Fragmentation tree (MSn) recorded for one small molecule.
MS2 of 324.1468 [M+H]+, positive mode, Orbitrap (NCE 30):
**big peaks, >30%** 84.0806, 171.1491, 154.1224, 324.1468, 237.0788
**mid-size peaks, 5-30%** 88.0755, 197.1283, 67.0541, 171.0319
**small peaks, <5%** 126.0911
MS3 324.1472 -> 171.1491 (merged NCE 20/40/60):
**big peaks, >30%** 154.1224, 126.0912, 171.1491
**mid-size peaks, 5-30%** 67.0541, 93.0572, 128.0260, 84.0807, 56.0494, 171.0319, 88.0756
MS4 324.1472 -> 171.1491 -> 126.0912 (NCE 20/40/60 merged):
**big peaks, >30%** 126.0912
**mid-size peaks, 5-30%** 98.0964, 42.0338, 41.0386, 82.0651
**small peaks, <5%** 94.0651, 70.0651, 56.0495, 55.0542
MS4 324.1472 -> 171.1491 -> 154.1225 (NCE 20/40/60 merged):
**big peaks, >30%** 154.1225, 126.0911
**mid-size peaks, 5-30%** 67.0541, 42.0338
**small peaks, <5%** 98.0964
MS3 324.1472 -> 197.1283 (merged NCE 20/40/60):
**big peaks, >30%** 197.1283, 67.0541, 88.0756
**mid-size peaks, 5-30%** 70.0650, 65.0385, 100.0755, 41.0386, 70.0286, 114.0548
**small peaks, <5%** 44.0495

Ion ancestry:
C16H23ClN3O2+ -(C7H4ClNO)-> C9H19N2O+ -(C2H7N)-> C7H12NO+
C16H23ClN3O2+ -(C7H4ClNO)-> C9H19N2O+ -(H3N)-> C9H16NO+
C16H23ClN3O2+ -(C6H6ClN)-> C10H17N2O2+
1. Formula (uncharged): C16H22ClN3O2
2. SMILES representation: O=C(NCC1(N2CCOCC2)CCC1)Nc1ccccc1Cl
